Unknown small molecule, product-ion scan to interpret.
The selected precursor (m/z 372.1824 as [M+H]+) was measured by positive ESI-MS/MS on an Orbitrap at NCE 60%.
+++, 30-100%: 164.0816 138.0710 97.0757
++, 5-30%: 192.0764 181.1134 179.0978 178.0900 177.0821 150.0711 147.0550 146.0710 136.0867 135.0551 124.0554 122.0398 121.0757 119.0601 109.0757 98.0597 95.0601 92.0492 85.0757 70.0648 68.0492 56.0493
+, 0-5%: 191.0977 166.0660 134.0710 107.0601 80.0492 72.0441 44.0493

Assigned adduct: [M+H]+. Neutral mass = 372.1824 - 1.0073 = 371.1751 Da.
Accurate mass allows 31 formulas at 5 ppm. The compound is C19H22FN5O2 (-1.7 ppm, 11 rings plus double bonds).
Subformula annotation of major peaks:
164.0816 C8H10N3O+, loss of C11H13FN2O
138.0710 C8H9FN+, loss of C11H14N4O2
119.0601 C7H7N2+, loss of C12H16FN3O2
97.0757 C5H9N2+, loss of C14H14FN3O2
95.0601 C5H7N2+, loss of C14H16FN3O2
Fragmentation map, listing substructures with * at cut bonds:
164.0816 *Cn1cc2c(n1)CCCNC2=O
We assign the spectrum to 2-{2-[4-(2-fluorophenyl)piperazin-1-yl]-2-oxoethyl}-2H,4H,5H,6H,7H,8H-pyrazolo[4,3-c]azepin-4-one, formula C19H22FN5O2, SMILES C1CCNC(=O)c2cn(CC(=O)N3CCN(c4ccccc4F)CC3)nc21.
